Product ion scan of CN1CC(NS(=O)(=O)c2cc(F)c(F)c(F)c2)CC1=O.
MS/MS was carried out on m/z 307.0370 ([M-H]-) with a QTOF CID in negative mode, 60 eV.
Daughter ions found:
64.972 → 3
77.966 → 36
79.000 → 5
79.981 → 14
86.004 → 42
99.005 → 11
106.010 → 56
111.005 → 51
111.057 → 6
127.000 → 27
131.012 → 52
146.022 → 100
147.006 → 53
209.984 → 3
Ion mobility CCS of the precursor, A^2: 160.2
